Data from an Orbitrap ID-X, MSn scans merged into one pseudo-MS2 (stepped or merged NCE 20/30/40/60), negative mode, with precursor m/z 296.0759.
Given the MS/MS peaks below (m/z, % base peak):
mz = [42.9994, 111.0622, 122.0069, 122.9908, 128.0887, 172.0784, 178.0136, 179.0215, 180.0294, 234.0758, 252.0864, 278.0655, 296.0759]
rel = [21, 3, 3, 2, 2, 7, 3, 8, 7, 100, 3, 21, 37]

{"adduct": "[M-H]-", "neutral_mass": "297.0842", "formula": "C12H16BNO5S", "fragments": "278.0655 C12H13BNO4S-, 234.0758 C11H13BNO2S-, 180.0294 C7H7BNO2S-, 179.0215 C7H6BNO2S-, 42.9994 BO2-", "smiles": "O=C(O)CC1CCC(NC(=O)Cc2cccs2)B(O)O1", "name": "Vaborbactam"}
